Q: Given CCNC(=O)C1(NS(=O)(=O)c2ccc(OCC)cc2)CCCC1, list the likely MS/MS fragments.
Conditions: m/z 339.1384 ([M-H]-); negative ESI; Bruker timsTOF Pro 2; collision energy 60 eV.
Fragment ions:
dominant, over 30% at m/z 92.0272 [C6H4O-], 107.0384 [C6H5NO-], 108.0222, 119.0510 [C8H7O-], 170.9999.
intermediate, 5 to 30% at m/z 93.0350 [C6H5O-], 155.9885 [C6H4O3S-], 200.0390 [C8H10NO3S-].
